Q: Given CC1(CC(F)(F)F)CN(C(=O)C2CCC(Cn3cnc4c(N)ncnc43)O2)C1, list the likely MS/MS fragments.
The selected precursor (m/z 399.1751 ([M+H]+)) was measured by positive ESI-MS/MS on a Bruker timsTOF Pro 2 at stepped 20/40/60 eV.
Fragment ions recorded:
|mz|relative abundance|Ion|
|---|---|---|
|83.0501|4|C5H7O+|
|97.0452|2|C6H6F+|
|117.0515|3||
|136.0624|10||
|154.0843|4|C6H11F3N+|
|174.0780|3||
|218.1047|19||
|236.1265|4|C11H17F3NO+|
|264.1214|41|C12H17F3NO2+|
|399.1762|100|C17H22F3N6O2+|
CCS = 188.9
